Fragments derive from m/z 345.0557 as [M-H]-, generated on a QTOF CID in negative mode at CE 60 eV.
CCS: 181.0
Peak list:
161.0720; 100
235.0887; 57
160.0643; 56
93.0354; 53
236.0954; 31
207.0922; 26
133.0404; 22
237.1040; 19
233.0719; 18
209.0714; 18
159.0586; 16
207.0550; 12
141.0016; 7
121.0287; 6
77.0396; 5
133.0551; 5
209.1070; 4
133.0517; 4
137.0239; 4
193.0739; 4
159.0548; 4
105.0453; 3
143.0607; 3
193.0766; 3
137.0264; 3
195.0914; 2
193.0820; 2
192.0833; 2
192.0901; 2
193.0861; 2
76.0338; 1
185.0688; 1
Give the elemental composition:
C16H14N2O5S
Which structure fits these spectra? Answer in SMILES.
N(c1ccc2c(c1)CCC(=O)N2)S(=O)(=O)c1ccc(C(=O)O)cc1
